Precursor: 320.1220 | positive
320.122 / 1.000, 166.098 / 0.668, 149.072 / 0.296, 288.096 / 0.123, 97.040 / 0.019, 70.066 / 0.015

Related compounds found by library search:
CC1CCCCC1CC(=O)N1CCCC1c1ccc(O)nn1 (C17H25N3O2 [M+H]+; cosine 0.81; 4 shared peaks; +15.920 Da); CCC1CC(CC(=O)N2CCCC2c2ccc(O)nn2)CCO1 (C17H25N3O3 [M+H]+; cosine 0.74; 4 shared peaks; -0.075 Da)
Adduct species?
[M+H]+
Exact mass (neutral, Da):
319.1144
Candidate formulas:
C13H16F3N3O3 (+1.1 ppm), C10H17F4N3O4 (-2.5 ppm), C10H23ClFN3O3S (+4.6 ppm), C21H18ClN (+6.1 ppm), C8H19F2N5O4S (+6.7 ppm); 48 CHNOPSFCl formulas within 10 ppm
Which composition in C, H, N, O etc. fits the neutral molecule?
C13H16F3N3O3
Annotate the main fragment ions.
288.096 C12H13F3N3O2+
Structure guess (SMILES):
COC(CC(=O)N1CCCC1c1ccc(O)nn1)C(F)(F)F
Instrument:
Bruker timsTOF Pro 2
Collision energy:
20 eV
CCS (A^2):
164.7
